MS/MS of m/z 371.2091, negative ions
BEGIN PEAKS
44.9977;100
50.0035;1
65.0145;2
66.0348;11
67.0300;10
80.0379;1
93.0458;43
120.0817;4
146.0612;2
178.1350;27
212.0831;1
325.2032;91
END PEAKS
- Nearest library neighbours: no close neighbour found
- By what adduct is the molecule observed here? [M+HCOO]-
- Candidate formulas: C19H26N4O (+0.7 ppm), C15H31FO6 (+1.3 ppm), C19H34S2 (+2.2 ppm), C14H26F4N4 (+4.7 ppm), C9H27FN10S (-4.9 ppm); 12 CHNOPSFCl formulas within 5 ppm
- MolecularFormula: C19H26N4O
- Name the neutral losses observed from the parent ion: CH2O2 (formic acid from the adduct) to 325.2032
- Contained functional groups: amide; tertiary amine; benzene ring; piperidine; pyrazole
- Report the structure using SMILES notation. c1ccc(C)c(NC(=O)c2cnn(CCN3CCCCC3)c2)c1C
- Instrument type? Orbitrap ID-X, MSn scans merged into one pseudo-MS2
- CE: stepped or merged NCE 15/20/40/60
